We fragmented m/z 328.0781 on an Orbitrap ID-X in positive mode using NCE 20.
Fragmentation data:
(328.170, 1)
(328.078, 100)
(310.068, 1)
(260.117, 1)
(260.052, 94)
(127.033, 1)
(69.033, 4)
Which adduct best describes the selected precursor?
[M+H]+
Molecular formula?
C13H17N3O3S2
Annotate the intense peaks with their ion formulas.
260.052 C9H14N3O2S2+, 69.033 C4H5O+
Loss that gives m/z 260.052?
C4H4O
Tentative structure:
O=C(Nc1nc2c(s1)CN(S(=O)(=O)C1CC1)CC2)C1CC1
